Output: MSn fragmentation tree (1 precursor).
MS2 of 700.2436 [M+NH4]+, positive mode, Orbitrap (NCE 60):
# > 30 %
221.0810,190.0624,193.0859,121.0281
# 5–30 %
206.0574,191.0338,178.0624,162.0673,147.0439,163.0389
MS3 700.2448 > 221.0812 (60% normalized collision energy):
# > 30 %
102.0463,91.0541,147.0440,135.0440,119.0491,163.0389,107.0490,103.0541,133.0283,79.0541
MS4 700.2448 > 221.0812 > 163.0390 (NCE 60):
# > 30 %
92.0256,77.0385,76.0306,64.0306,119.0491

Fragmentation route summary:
C31H42NO17+ -(C19H29NO13)-> C12H13O4+ -(C3H6O)-> C9H7O3+
Based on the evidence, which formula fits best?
C31H38O17
What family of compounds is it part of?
Hydroxycinnamic acids and derivatives
What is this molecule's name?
Tenuifoliside A
Elucidated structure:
c1(OC)cc(C=CC(=O)OC2C(O)C(CO)OC2(CO)OC2OC(COC(=O)c3ccc(O)cc3)C(O)C(O)C2O)cc(OC)c1OC
Which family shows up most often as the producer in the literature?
Polygalaceae
